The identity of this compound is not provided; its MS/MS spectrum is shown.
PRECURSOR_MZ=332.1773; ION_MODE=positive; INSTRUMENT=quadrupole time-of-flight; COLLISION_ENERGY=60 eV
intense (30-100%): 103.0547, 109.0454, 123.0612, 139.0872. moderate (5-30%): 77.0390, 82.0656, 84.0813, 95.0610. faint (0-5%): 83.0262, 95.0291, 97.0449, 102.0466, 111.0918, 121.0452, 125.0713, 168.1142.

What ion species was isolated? [M+H]+. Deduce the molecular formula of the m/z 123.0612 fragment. C8H8F+. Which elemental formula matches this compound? C18H22FN3O2. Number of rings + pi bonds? 9. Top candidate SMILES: Cc1noc(C2CCCN(C(=O)CC(C)c3cccc(F)c3)C2)n1.
